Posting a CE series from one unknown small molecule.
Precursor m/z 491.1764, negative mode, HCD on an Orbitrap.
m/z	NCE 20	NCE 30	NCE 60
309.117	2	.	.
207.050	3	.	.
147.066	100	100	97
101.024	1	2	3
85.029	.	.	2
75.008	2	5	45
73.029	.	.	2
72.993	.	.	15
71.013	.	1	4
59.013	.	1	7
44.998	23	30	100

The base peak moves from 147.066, C6H11O4-, at the lowest energy to 44.998, CHO2-, at the highest.
- Adduct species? [M+HCOO]-
- MolecularFormula: C20H30O11
- What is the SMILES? CCC(C)(O)C(O)C(=O)OCc1ccc(OC2OC(CO)C(O)C(O)C2O)c(OC)c1
